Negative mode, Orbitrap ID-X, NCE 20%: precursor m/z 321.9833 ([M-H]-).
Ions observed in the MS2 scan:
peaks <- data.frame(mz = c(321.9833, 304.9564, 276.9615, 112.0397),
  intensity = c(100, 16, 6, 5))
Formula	C12H10BrN3O3
Groups	lactam; imide; pyridine; aryl bromide
Name	3-(3-bromo-7-oxo-5,7-dihydro-6H-pyrrolo[3,4-b]pyridin-6-yl)piperidine-2,6-dione
Smiles	O=C1CCC(N2Cc3cc(Br)cnc3C2=O)C(=O)N1
